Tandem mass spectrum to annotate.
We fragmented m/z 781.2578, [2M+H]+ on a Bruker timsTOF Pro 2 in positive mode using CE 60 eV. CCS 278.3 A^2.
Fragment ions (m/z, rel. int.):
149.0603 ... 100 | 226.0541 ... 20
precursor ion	C38H45N4O10S2+
fragments	226.0541 C10H12NO3S+; 149.0603 C9H9O2+
formula	C19H22N2O5S
rdbe	10
name	N-[(2,3-dihydro-1,4-benzodioxin-6-yl)methyl]-3,4-dimethyl-5-(methylsulfamoyl)benzamide
smiles	CNS(=O)(=O)c1cc(C(=O)NCc2ccc3c(c2)OCCO3)cc(C)c1C
